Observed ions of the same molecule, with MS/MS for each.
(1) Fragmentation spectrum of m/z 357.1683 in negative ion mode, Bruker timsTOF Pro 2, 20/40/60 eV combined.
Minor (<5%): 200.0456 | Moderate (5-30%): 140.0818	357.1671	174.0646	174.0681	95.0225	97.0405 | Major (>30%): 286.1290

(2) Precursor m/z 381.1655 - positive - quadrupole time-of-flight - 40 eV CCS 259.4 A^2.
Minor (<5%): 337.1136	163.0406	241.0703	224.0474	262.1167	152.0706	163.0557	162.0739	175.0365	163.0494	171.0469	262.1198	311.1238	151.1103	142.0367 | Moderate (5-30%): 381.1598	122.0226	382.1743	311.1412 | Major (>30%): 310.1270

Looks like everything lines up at 358.1756 from 357.1683 as [M-H]-, 358.1763 from 381.1655 as [M+Na]+ neutral.
Formula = C17H22N6O3
Fragments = from the [M-H]- precursor, 286.1290 C14H16N5O2-; 200.0456 C10H6N3O2-; 174.0681 C9H8N3O-; 140.0818 C6H10N3O-; 97.0405 C4H5N2O-
Smiles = CCNC(=O)N1CCC(NC(=O)CCc2nc(-c3ccccn3)no2)C1
